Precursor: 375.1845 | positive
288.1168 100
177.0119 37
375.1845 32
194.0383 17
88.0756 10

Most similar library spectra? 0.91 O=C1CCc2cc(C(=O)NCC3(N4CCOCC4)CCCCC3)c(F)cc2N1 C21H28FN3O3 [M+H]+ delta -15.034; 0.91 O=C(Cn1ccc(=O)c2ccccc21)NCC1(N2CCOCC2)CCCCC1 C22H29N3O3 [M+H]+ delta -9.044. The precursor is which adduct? [M+H]+. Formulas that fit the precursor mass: C19H26N4O2S (-1.1 ppm), C16H24F2N4O4 (+1.8 ppm), C12H29ClFN6O2P (+2.7 ppm), C10H25F2N8O3P (+4.5 ppm); 40 CHNOPSFCl formulas within 5 ppm. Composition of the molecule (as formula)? C19H26N4O2S. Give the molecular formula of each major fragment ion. 288.1168 C15H18N3OS+; 194.0383 C8H8N3OS+; 177.0119 C8H5N2OS+. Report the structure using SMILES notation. CC(NC(=O)c1ccc(-c2ccn[nH]2)s1)C1(N2CCOCC2)CCCC1. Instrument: Orbitrap ID-X. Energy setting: NCE 20%.
